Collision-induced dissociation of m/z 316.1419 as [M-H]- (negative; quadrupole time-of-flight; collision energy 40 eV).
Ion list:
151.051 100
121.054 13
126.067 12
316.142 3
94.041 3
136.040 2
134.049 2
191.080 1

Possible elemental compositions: C15H19N5O3 (+1.2 ppm), C12H23ClF3N3O (+3.2 ppm), C13H24N3O4P (-4.0 ppm), C14H24ClN3O3 (-4.5 ppm); 31 CHNOPSFCl formulas within 10 ppm
Empirical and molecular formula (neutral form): C15H19N5O3
Fragment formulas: 151.051 C7H7N2O2-; 126.067 C5H8N3O-; 94.041 C4H4N3-
Which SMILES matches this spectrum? COCc1nc2n(n1)CC(Nc1ccc([N+](=O)[O-])c(C)c1)CC2
Which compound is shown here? 2-(methoxymethyl)-N-(3-methyl-4-nitrophenyl)-5H,6H,7H,8H-[1,2,4]triazolo[1,5-a]pyridin-6-amine
